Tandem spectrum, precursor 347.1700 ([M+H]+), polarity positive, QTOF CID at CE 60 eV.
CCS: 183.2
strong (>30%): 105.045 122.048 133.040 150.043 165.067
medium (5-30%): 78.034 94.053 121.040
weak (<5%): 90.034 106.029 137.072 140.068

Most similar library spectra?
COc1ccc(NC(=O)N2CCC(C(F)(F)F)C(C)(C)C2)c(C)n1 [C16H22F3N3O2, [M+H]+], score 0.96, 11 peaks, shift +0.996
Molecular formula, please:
C15H21F3N4O2
Which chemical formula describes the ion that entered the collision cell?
C15H22F3N4O2+
For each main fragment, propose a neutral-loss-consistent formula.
165.067 C8H9N2O2+; 150.043 C7H6N2O2+; 133.040 C7H5N2O+; 122.048 C6H6N2O+; 105.045 C6H5N2+
Which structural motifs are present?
methoxy; tertiary amine; urea; pyridine; piperazine; trifluoromethyl
Enter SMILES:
COc1ccc(NC(=O)N2CCN(C(C)C(F)(F)F)CC2)c(C)n1
Putative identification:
N-(6-methoxy-2-methylpyridin-3-yl)-4-(1,1,1-trifluoropropan-2-yl)piperazine-1-carboxamide
